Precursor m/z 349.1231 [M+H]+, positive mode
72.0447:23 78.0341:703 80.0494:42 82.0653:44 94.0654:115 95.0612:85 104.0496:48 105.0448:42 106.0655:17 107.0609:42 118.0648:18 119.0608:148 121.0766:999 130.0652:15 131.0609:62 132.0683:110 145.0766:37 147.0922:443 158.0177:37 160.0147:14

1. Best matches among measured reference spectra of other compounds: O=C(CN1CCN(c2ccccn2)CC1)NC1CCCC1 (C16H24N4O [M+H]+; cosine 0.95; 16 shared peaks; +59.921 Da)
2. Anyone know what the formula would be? C17H18ClFN4O
3. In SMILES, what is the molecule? O=C(CN1CCN(c2ccccn2)CC1)Nc1ccc(F)c(Cl)c1
4. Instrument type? Bruker timsTOF Pro 2
5. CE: 60 eV
6. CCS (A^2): 182.4
